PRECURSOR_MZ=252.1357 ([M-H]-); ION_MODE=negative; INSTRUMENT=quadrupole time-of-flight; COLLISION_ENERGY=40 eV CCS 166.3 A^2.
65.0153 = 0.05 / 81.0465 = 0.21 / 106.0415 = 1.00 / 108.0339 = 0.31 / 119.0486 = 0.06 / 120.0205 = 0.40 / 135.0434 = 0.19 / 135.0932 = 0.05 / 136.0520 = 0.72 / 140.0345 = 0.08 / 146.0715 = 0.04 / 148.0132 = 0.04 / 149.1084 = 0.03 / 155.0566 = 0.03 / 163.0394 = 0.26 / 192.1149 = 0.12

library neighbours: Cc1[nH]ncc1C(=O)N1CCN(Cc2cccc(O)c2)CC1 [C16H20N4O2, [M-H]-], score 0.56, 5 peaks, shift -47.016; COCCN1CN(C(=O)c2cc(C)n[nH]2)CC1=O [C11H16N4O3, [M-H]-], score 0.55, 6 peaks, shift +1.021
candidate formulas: C12H19N3O3 (+1.3 ppm), C7H20ClN7O (+4.7 ppm), C10H24NO4P (-5.2 ppm), C10H16FN7 (-8.5 ppm); 9 CHNOPSFCl formulas within 10 ppm
formula: C12H19N3O3
fragments: 192.1149 C10H14N3O-, 136.0520 C6H6N3O-, 108.0339 C5H4N2O-, 106.0415 C5H4N3-, 81.0465 C4H5N2-
groups: ester; amide; methoxy; pyrazole
smiles: COC(=O)C(NC(=O)c1cc(C)n[nH]1)C(C)(C)C
